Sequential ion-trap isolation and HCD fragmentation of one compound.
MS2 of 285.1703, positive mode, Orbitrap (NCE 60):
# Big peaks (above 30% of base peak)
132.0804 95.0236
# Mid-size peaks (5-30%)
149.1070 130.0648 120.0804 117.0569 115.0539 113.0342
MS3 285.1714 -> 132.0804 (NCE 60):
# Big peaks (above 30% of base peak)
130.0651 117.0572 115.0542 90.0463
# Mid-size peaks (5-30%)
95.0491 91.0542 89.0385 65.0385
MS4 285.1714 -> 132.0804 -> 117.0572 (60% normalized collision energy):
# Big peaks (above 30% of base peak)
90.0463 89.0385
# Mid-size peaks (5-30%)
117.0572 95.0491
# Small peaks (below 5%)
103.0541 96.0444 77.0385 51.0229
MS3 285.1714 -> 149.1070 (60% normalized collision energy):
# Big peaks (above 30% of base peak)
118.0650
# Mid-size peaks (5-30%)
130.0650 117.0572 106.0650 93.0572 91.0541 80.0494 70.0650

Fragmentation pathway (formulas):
C16H21N4O+ -(C7H11N3O)-> C9H10N+ -(CH3)-> C8H7N+
C16H21N4O+ -(C7H8N2O)-> C9H13N2+
adduct: [M+H]+
formula: C16H20N4O
smiles: CC(C)n1nccc1C(=O)N1CCCC1c1cccnc1
